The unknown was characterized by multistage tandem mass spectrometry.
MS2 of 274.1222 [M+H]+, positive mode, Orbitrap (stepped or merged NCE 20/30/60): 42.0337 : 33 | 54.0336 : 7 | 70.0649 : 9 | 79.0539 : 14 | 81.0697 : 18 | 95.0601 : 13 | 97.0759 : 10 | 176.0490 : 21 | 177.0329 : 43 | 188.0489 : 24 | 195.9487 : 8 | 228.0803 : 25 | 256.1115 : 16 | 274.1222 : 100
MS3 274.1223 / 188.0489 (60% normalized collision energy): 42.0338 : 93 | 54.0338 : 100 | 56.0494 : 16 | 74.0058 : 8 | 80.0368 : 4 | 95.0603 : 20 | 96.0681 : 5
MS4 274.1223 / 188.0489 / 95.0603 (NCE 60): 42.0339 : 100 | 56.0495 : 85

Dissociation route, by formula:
C11H20N3O3S+, minus C5H10O gives C6H10N3O2S+, minus CH3NO2S gives C5H7N2+
{"formula": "C11H19N3O3S", "smiles": "Cc1nc(S(=O)(=O)N2CCCC2CCO)cn1C"}
